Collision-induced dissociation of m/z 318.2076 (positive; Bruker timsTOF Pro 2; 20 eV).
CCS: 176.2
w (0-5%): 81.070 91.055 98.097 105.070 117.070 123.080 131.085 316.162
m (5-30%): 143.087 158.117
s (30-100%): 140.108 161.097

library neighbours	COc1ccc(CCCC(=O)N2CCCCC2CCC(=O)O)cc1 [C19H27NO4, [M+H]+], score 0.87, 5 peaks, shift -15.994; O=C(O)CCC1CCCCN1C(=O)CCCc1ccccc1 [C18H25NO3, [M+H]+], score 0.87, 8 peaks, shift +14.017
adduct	[M+H]+
formula	C19H27NO3
precursor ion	C19H28NO3+
fragments	161.097 C11H13O+, 158.117 C8H16NO2+, 143.087 C11H11+, 140.108 C8H14NO+, 91.055 C7H7+
groups	amide; alcohol; benzene ring
smiles	O=C(CC1(O)CCCCC1)NC1(c2ccccc2)CCOCC1
name	2-(1-hydroxycyclohexyl)-N-(4-phenyloxan-4-yl)acetamide
